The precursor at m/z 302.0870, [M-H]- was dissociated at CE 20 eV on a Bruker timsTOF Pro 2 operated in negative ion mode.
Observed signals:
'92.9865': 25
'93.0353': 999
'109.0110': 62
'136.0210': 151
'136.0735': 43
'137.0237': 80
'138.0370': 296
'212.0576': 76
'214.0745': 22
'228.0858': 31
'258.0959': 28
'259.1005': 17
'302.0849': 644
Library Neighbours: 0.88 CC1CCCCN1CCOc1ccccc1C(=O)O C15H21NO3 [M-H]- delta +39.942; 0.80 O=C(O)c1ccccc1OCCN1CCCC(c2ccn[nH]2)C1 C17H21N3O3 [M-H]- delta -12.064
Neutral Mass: 303.0929
Candidate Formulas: C16H17NO3S (+4.5 ppm), C11H17F4NO2S (+8.8 ppm), C13H19ClFN3S (-9.7 ppm); 44 CHNOPSFCl formulas within 10 ppm
Formula: C16H17NO3S
Precursor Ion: C16H16NO3S-
Smiles: O=C(O)c1ccccc1OCCN1CCc2sccc2C1
